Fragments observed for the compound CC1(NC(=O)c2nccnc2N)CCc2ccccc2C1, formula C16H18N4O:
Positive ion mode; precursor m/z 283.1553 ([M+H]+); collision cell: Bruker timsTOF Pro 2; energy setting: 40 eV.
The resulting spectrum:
- Tall (> 30 %): 94.0401	122.0354	145.1016
- Medium (5–30 %): 67.0292	91.0544	105.0698	117.0702	139.0620
